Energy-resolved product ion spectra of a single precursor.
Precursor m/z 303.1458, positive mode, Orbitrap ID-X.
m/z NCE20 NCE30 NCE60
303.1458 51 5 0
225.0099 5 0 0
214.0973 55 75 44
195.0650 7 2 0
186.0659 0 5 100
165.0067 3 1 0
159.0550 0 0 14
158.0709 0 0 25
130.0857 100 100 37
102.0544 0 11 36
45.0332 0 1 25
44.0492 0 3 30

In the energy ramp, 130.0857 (C6H12NO2+) starts as the base peak and 186.0659 (C10H8N3O+) ends as it.
ADDUCT	[M+H]+
FORMULA	C15H18N4O3
SMILES	COCC(=O)NCCCn1nc(-c2cccnc2)ccc1=O
